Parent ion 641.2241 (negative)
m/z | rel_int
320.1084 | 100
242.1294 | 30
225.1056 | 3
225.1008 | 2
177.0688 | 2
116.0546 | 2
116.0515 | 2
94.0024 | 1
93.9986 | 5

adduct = [2M-H]-
formula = C15H19N3O3S
fragments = 93.9986 CH4NO2S-
groups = amide; sulfonamide; benzene ring; indole; piperidine
smiles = CS(=O)(=O)N1CCCC(NC(=O)c2cc3ccccc3[nH]2)C1
instrument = Bruker timsTOF Pro 2
collision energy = 20/40/60 eV combined
ccs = 238.3
